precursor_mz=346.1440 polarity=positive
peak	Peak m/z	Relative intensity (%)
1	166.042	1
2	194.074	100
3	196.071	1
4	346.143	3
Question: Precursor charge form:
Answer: [M+H]+
Question: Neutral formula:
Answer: C17H20ClN5O
Question: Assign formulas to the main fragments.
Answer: 194.074 C11H13ClN+
Question: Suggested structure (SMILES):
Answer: CN(C(=O)c1nccnc1N)C1CCN(c2ccc(Cl)cc2)CC1
Question: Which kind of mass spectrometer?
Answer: Bruker timsTOF Pro 2
Question: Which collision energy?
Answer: 20 eV
